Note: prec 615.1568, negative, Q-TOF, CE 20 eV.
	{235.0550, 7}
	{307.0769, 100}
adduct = [2M-H]-
formula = C14H16N2O4S
